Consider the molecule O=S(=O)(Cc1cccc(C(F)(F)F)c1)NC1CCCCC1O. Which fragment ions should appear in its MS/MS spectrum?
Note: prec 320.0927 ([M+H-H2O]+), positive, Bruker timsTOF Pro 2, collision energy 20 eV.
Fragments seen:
81.071 [0.12] (C6H9+)
159.042 [1.00] (C8H6F3+)
188.066 [0.03]
256.132 [0.44]
Collision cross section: 168.4
